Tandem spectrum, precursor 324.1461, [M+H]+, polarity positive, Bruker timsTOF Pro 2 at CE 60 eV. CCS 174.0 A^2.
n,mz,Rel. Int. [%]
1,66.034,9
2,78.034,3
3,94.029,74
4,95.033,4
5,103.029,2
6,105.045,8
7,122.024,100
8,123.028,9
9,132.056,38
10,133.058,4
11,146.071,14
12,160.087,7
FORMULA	C17H17N5O2
SMILES	n1cccc(C#N)c1N1CCCN(C(=O)c2ccc(O)nc2)CC1
